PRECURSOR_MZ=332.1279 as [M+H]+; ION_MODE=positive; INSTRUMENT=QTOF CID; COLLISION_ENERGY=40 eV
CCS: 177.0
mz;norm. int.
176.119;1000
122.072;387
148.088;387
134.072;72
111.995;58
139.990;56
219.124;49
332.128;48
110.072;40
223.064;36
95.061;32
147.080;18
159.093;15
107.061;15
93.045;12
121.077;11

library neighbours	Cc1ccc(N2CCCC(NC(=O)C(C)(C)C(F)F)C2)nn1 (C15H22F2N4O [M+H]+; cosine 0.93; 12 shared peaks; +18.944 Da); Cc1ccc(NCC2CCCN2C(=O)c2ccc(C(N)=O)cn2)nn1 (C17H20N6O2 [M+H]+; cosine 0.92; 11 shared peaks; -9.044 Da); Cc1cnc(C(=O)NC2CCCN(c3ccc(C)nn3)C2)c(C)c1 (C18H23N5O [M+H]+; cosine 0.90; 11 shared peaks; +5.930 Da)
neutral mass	331.1200
formula	C16H18ClN5O
fragments	176.119 C10H14N3+, 148.088 C8H10N3+, 122.072 C6H8N3+
smiles	Cc1ccc(N2CCCC(NC(=O)c3ccc(Cl)cn3)C2)nn1
